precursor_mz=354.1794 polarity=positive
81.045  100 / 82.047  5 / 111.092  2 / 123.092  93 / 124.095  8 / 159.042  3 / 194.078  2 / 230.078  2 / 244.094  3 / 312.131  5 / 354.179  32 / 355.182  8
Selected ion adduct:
[M+H]+
What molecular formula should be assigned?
C18H22F3N3O
Annotated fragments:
312.131 C15H17F3N3O+, 244.094 C12H13F3NO+, 123.092 C7H11N2+, 81.045 C4H5N2+
functional_groups:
alcohol, tertiary amine, benzene ring, pyrrolidine, pyrazole, trifluoromethyl
Give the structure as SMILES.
c1(C2CC(O)CN2Cc2ccnn2C(C)C)ccccc1C(F)(F)F
Instrument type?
Bruker timsTOF Pro 2
Which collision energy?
20/40/60 eV combined
Collision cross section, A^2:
174.4
